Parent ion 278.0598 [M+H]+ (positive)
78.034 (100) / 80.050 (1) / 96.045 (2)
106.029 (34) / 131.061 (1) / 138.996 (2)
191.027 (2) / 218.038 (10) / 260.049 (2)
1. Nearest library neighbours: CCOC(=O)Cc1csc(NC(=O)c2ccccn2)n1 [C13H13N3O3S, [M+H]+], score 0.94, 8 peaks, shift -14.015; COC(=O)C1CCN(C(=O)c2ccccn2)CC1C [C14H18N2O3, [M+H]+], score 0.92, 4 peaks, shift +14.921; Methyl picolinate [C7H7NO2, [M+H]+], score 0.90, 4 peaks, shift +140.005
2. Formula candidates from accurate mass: C12H11N3O3S (+1.5 ppm), C7H12ClN7OS (+4.6 ppm), C8H17ClFNO4S (-9.2 ppm); 44 CHNOPSFCl formulas within 10 ppm
3. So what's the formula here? C12H11N3O3S
4. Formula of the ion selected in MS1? C12H12N3O3S+
5. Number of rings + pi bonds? 9
6. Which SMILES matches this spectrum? COC(=O)Cc1csc(NC(=O)c2ccccn2)n1
7. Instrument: Bruker timsTOF Pro 2
8. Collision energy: 40 eV
9. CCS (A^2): 159.6
